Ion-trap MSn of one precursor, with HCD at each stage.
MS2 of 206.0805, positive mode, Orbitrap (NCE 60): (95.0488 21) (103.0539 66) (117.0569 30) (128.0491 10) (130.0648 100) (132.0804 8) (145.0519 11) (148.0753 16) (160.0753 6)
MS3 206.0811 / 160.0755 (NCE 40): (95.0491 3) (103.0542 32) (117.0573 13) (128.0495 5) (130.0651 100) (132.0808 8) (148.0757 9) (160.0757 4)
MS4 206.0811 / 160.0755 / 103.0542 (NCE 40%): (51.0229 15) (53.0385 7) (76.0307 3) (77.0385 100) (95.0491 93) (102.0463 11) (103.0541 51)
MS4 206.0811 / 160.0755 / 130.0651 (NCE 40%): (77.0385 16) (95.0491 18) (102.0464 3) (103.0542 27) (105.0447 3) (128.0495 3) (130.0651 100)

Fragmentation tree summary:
C11H12NO3+, minus CH2O2 gives C10H10NO+, minus C2H3NO gives C8H7+
C11H12NO3+, minus CH2O2 gives C10H10NO+, minus CH2O gives C9H8N+
Adduct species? [M+H]+
Top-ranked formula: C11H11NO3
Elucidated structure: COc1cccc2[nH]cc(CC(=O)O)c12
